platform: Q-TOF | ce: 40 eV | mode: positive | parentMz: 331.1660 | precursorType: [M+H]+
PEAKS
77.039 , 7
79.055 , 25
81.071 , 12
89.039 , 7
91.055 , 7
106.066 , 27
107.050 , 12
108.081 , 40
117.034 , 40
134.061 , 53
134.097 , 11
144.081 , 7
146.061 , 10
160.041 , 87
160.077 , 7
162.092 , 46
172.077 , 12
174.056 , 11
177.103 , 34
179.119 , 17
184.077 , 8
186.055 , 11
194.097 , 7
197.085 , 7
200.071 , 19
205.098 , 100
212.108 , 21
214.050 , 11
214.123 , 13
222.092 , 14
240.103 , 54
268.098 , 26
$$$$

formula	C18H22N2O4
smiles	CCNC(=O)c1ccc(C)c(NC(=O)C2CC=CCC2C(=O)O)c1
